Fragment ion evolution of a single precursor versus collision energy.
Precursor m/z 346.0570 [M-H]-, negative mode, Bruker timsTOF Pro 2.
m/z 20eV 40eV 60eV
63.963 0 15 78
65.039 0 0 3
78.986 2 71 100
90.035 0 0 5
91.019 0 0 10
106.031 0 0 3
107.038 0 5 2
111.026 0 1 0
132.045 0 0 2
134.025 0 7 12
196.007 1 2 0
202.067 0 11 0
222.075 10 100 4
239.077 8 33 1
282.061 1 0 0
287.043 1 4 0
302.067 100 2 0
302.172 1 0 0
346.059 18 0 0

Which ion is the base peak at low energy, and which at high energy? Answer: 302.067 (C13H14F2NO3S-) and 78.986 (CH3O2S-), respectively.
fragments: 302.067 C13H14F2NO3S-; 222.075 C12H10F2NO-; 202.067 C12H9FNO-; 134.025 C7H4NO2-; 78.986 CH3O2S-; 63.963 O2S-
formula: C14H15F2NO5S
smiles: CS(=O)(=O)c1cc(NC(=O)CC2CC(F)(F)C2)cc(C(=O)O)c1
